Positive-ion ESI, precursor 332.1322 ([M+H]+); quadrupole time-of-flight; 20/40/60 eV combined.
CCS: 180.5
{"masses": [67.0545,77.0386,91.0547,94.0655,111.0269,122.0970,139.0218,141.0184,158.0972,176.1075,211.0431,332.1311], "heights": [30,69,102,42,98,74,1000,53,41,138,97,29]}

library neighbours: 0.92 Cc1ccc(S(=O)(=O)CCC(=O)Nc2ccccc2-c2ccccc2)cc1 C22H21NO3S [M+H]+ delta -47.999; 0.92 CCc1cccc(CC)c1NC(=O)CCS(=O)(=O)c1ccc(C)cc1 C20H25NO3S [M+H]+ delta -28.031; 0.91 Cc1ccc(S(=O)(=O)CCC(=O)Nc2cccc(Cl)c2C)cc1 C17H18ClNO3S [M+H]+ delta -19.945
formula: C18H21NO3S
fragments: 211.0431 C10H11O3S+; 176.1075 C11H14NO+; 139.0218 C7H7OS+; 111.0269 C6H7S+; 91.0547 C7H7+
smiles: CCc1ccccc1NC(=O)CCS(=O)(=O)c1ccc(C)cc1
